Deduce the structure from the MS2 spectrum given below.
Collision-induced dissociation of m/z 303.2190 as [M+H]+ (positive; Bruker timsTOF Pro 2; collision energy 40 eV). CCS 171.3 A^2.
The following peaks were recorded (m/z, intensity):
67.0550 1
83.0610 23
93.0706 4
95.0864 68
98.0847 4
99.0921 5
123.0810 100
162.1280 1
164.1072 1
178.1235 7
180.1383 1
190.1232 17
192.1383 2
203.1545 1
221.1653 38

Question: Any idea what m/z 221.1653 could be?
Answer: C13H21N2O+
Question: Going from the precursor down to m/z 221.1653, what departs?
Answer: C4H6N2
Question: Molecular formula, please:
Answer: C17H26N4O
Question: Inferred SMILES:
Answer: CN1CCN(C(=O)C2=CCCCCC2)CC1c1nccn1C
Question: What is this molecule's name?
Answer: 4-(cyclohept-1-ene-1-carbonyl)-1-methyl-2-(1-methyl-1H-imidazol-2-yl)piperazine
